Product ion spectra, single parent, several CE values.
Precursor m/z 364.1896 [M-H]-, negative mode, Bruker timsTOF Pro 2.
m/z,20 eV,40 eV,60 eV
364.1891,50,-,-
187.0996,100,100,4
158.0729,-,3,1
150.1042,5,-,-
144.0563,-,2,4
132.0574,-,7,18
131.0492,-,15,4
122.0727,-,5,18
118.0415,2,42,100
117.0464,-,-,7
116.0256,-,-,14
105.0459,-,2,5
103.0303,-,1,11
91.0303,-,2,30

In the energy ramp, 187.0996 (C10H11N4-) starts as the base peak and 118.0415 (C6H4N3-) ends as it.
{"formula": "C19H23N7O", "smiles": "CCn1nc(NC(=O)N2CCN(c3ccc(C#N)cn3)CC2)cc1C1CC1", "name": "4-(5-cyanopyridin-2-yl)-N-(5-cyclopropyl-1-ethyl-1H-pyrazol-3-yl)piperazine-1-carboxamide"}
